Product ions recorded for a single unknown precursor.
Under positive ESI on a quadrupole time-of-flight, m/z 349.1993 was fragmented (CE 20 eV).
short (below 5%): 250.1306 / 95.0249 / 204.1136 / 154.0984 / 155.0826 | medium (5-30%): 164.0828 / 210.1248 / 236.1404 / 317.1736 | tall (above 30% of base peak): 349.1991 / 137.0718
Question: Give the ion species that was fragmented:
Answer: [M+H]+
Question: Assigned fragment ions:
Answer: 317.1736 C15H21N6O2+; 236.1404 C12H18N3O2+; 210.1248 C10H16N3O2+; 164.0828 C8H10N3O+; 137.0718 C7H9N2O+
Question: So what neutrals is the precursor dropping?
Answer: CH4O (methanol) to 317.1736
Question: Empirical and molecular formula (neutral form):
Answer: C16H24N6O3
Question: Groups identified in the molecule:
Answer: amide, methoxy, pyrrolidine, imidazole
Question: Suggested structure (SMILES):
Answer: C(C)(C)n1cnc(C(=O)N2CC(OC)CC2c2n[nH]c(=O)n2CC)c1
